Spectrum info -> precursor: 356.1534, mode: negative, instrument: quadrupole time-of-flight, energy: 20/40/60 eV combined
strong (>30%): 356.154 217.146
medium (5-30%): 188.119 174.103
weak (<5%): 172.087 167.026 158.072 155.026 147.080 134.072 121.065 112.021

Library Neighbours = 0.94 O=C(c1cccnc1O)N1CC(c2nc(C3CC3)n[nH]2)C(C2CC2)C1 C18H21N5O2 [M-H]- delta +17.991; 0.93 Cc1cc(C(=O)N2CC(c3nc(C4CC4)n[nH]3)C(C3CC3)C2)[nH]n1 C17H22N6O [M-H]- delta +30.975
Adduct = [M-H]-
Candidate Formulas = C13H23F4N5S (-1.0 ppm), C18H20FN5O2 (+1.6 ppm), C21H19N5O (+4.8 ppm), C10H25ClFN9S (-5.4 ppm), C11H25F2N7S2 (+7.2 ppm); 53 CHNOPSFCl formulas within 10 ppm
Formula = C18H20FN5O2
Smiles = O=C(c1cc(F)cnc1O)N1CC(c2nc(C3CC3)n[nH]2)C(C2CC2)C1
